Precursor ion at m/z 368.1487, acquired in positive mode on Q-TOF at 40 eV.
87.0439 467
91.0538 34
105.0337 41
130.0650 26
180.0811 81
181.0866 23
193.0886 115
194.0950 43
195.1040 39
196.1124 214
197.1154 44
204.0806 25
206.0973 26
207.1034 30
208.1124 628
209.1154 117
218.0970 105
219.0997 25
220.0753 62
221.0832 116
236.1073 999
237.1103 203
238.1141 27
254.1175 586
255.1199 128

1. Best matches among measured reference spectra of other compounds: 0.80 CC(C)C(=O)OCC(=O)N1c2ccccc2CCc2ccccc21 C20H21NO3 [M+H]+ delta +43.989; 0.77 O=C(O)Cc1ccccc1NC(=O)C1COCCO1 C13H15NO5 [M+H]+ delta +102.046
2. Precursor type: [M+H]+
3. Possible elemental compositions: C11H19F2N7O5 (-0.4 ppm), C21H21NO5 (-1.5 ppm), C13H23ClFN5O4 (-2.3 ppm), C14H23F6NOS (+2.6 ppm), C15H27Cl2N3O3 (-4.1 ppm); 78 CHNOPSFCl formulas within 10 ppm
4. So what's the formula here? C21H21NO5
5. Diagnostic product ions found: 91.0538 = benzyl/tropylium
6. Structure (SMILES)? C(=O)(OCC(=O)N1c2ccccc2CCc2ccccc21)C1COCCO1
7. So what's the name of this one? 2-{2-azatricyclo[9.4.0.0,3,8]pentadeca-1(15),3,5,7,11,13-hexaen-2-yl}-2-oxoethyl 1,4-dioxane-2-carboxylate
